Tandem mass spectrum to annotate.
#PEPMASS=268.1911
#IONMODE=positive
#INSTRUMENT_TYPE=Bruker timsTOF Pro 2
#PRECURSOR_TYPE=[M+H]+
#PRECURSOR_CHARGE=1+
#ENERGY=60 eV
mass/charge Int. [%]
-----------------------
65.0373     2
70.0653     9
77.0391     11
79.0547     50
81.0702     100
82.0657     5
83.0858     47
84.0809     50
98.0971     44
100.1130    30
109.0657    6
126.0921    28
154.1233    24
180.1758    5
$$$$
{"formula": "C15H25NO3", "smiles": "COC(=O)C1CCCC(C(=O)N2CCCC(C)C2)C1"}
